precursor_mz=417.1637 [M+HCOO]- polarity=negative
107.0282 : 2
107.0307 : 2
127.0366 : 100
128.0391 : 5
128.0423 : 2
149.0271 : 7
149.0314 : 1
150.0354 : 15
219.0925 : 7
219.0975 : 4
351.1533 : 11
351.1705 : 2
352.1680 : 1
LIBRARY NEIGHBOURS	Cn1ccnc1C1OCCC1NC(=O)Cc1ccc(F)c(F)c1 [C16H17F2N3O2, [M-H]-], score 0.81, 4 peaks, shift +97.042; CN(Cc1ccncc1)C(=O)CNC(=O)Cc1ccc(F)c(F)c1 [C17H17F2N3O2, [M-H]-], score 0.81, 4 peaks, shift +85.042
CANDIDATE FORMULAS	C21H22F2N2O2 (+1.5 ppm), C13H29FN4O3S2 (-2.7 ppm), C19H27F2O3P (-2.9 ppm), C16H25FN4O3S (+6.3 ppm); 82 CHNOPSFCl formulas within 10 ppm
FORMULA	C21H22F2N2O2
FRAGMENTS	127.0366 C7H5F2-
GROUPS	amide, benzene ring, pyrrolidine, aryl fluoride
SMILES	O=C(Cc1cccc(F)c1F)NC1CCN(C(=O)CCc2ccccc2)C1
INSTRUMENT	Bruker timsTOF Pro 2
COLLISION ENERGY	40 eV
CCS	200.7
